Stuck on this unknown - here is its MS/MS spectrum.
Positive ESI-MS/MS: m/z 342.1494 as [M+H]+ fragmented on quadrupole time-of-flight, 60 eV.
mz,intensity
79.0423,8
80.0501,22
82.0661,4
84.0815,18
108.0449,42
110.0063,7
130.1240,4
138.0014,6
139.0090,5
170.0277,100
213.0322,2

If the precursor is [M+H]+, then M = 342.1494 - 1.0073 = 341.1421 Da.
52 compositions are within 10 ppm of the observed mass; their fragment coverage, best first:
C15H23N3O4S +3.5 ppm, 87%
C9H24N7O3PS +6.5 ppm, 85%
C10H21F2N7O2S -7.1 ppm, 84%
C13H17F2N7O2 +2.8 ppm, 79%
Top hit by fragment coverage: C15H23N3O4S [+3.5 ppm, RDBE 6]
Consistent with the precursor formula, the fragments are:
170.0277 C7H8NO2S+, loss of C8H16N2O2
108.0449 C6H6NO+, loss of C9H18N2O3S
84.0815 C5H10N+, loss of C10H14N2O4S
80.0501 C5H6N+, loss of C10H18N2O4S
79.0423 C5H5N+, loss of C10H19N2O4S
Identified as CCOCC1CCN(C(=O)NCc2ncccc2S(C)(=O)=O)C1 (molecular formula C15H23N3O4S).
FYI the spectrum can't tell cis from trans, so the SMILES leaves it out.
